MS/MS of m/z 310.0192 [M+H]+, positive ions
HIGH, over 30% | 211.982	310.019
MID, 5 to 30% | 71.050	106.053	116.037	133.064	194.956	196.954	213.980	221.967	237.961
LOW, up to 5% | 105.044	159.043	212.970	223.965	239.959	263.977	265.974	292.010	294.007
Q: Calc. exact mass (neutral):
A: 309.0113
Q: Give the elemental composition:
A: C12H12BrN3O2
Q: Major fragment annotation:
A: 292.010 C12H11BrN3O+; 263.977 C10H7BrN3O+; 237.961 C8H5BrN3O+; 221.967 C8H5BrN3+; 211.982 C7H7BrN3+; 194.956 C7H4BrN2+; 116.037 C7H4N2+; 71.050 C4H7O+
Q: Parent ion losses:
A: H2O (water) to 292.010
Q: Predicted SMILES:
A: O=C(Nc1ncc2[nH]ccc2c1Br)C1CCCO1
Q: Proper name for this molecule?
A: N-{4-bromo-1H-pyrrolo[2,3-c]pyridin-5-yl}oxolane-2-carboxamide
Q: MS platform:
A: Bruker timsTOF Pro 2
Q: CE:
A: 20/40/60 eV combined
Q: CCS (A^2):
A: 157.1
